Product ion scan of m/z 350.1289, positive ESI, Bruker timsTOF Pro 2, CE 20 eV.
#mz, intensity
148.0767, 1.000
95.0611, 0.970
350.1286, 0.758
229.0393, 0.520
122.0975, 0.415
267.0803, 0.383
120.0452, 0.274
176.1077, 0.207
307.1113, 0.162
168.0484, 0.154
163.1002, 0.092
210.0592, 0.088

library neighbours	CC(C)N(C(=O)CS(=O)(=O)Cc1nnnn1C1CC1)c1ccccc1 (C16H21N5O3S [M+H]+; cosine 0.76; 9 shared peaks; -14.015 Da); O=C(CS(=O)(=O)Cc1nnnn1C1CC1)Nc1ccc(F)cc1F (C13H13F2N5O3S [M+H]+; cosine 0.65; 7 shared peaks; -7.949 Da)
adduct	[M+H]+
neutral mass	349.1209
formula	C15H19N5O3S
fragments	210.0592 C10H12NO2S+, 168.0484 C8H10NOS+, 148.0767 C9H10NO+, 122.0975 C8H12N+, 120.0452 C7H6NO+
smiles	CCN(C(=O)CS(=O)(=O)Cc1nnnn1C1CC1)c1ccccc1
